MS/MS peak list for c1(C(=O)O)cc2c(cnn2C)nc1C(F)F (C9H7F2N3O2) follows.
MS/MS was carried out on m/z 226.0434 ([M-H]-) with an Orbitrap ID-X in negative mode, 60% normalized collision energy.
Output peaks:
High [>30%]: m/z 115.0299 [C7H3N2-], 133.0279 [C6H3N3O-], 167.0298 [C7H3F2N3-]
Mid [5-30%]: m/z 50.0032, 64.0188, 65.0141, 88.0189, 90.0094, 116.0252 [C6H2N3-], 117.0330 [C6H3N3-], 127.0174, 140.0252 [C8H2N3-], 141.0331 [C8H3N3-], 142.0408 [C8H4N3-], 147.0235 [C7H2FN3-], 182.0534 [C8H6F2N3-]
